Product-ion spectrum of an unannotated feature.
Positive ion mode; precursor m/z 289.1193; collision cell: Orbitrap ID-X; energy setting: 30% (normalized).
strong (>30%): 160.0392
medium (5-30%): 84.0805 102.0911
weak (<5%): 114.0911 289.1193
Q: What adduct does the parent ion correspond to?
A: [M+H]+
Q: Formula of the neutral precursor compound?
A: C15H16N2O4
Q: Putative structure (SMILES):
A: CCC1(O)CN(C(=O)CN2C(=O)c3ccccc3C2=O)C1
